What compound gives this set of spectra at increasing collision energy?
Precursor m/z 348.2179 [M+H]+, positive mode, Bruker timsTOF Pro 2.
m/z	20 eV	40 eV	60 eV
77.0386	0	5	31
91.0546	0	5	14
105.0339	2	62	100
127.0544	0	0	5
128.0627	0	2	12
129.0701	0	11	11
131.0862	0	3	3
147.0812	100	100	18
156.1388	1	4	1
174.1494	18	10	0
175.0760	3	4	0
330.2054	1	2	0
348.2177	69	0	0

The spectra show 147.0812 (C10H11O+) as the strongest signal at low energy, with 105.0339 (C7H5O+) taking its place at high energy.
- Which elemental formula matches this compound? C20H29NO4
- Structure, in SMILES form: O=C(N1CCC(CCO)(CCO)CC1)C1(c2ccccc2)CCCO1
